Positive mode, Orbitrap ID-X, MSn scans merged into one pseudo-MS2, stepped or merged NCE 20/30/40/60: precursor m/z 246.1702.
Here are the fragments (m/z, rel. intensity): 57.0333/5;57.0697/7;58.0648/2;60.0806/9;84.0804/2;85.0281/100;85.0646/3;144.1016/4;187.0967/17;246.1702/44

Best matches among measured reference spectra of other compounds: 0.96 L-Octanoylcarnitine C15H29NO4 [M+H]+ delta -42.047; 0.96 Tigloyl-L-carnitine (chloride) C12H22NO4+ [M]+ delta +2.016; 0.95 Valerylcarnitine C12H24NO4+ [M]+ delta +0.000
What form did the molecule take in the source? [M]+
Which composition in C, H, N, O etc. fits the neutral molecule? C12H24NO4+
Key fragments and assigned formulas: 187.0967 C9H15O4+; 144.1016 C7H14NO2+; 85.0646 C5H9O+; 85.0281 C4H5O2+; 60.0806 C3H10N+; 57.0697 C4H9+; 57.0333 C3H5O+
Name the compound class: Organic nitrogen compounds > Organonitrogen compounds > Quaternary ammonium salts
Biosynthetic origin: Fatty acids; Fatty esters
Name: isovaleryl-l-carnitine
Structure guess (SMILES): CC(C)CC(=O)OC(CC(=O)O)C[N+](C)(C)C
